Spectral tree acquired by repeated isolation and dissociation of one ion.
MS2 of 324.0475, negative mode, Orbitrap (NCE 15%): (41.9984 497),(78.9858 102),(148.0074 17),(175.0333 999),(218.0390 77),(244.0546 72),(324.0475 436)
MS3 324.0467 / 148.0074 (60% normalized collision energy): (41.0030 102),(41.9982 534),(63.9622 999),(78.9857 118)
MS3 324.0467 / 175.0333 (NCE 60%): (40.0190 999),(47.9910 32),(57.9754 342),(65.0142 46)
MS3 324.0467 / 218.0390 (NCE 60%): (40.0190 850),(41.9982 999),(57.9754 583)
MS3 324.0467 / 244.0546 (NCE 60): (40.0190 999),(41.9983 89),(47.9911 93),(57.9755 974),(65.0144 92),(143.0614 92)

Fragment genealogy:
C13H14N3O3S2-, minus C9H8N2S gives C4H6NO3S-
C13H14N3O3S2-, minus C4H7NO3S gives C9H7N2S-
C13H14N3O3S2-, minus C3H6O2S gives C10H8N3OS-
C13H14N3O3S2-, minus CH4O2S gives C12H10N3OS-
- By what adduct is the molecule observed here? [M-H]-
- What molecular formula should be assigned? C13H15N3O3S2
- Suggested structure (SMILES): C(=O)(NCCS(C)(=O)=O)Nc1cc(-c2ccccc2)ns1
- Compound: 3-(2-methanesulfonylethyl)-1-(3-phenyl-1,2-thiazol-5-yl)urea
